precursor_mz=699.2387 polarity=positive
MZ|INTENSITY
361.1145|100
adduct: [2M+Na]+
formula: C17H17F3N2O2
instrument: Bruker timsTOF Pro 2
collision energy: 20 eV
ccs: 246.4
